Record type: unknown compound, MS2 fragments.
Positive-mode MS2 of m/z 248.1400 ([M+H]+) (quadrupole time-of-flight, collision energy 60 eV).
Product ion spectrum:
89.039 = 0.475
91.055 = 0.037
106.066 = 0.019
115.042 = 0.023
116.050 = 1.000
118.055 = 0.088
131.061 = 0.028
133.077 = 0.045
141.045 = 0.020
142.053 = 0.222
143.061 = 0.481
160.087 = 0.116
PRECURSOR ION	C13H18N3O2+
FORMULA	C13H17N3O2
GROUPS	alcohol; aniline nitrogen; benzene ring; pyrimidine
SMILES	Cc1cccc2c(NC(C)(CO)CO)ncnc12
